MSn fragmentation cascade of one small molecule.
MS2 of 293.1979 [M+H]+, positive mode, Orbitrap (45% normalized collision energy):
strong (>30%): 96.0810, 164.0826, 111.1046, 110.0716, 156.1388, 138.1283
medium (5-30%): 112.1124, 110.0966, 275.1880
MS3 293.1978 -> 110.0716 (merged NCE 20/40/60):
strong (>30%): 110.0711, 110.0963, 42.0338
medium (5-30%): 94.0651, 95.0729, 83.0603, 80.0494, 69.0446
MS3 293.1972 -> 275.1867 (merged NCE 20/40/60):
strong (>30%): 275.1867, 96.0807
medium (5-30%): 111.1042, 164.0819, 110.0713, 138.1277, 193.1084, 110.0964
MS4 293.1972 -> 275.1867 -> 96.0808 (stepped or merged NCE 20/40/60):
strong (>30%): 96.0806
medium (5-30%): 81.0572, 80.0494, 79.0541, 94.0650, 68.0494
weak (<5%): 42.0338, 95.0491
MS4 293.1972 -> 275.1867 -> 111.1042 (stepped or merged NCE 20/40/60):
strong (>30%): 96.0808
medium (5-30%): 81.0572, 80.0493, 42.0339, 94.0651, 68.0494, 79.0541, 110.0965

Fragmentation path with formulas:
C15H25N4O2+ -(C10H17NO2)-> C5H8N3+
C15H25N4O2+ -(H2O)-> C15H23N4O+ -(C9H13N3O)-> C6H10N+
C15H25N4O2+ -(H2O)-> C15H23N4O+ -(C8H10N3O)-> C7H13N+
1. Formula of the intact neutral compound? C15H24N4O2
2. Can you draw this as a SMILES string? Cn1cc(N2CCC(N3CCC(O)C(C)(C)C3)C2=O)cn1
